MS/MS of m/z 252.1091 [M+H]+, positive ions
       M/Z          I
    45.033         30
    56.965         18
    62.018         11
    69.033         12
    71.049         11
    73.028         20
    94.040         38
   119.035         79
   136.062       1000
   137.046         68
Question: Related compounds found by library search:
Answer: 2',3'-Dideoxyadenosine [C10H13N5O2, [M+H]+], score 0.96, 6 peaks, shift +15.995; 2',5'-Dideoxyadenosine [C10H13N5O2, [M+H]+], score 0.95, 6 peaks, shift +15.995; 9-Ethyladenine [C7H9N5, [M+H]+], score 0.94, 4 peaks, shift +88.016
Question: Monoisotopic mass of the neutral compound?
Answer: 251.1018
Question: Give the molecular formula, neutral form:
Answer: C10H13N5O3
Question: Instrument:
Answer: Orbitrap ID-X
Question: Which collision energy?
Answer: NCE 60%
